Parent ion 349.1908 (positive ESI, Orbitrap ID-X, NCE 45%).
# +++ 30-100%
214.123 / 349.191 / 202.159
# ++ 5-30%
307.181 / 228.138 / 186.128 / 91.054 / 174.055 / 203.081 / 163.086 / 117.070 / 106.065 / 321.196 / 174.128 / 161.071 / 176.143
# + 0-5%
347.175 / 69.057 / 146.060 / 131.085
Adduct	[M+H]+
Candidate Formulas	C14H25F5N2O2 (-0.3 ppm), C12H22F2N8O2 (+0.4 ppm), C22H24N2O2 (-0.7 ppm), C16H29ClF4O (-2.2 ppm), C17H24F4N2O (+3.0 ppm); 20 CHNOPSFCl formulas within 5 ppm
Formula	C22H24N2O2
Smiles	O=C1CC(N2CCC(Cc3ccccc3)CC2)C(=O)N1c1ccccc1
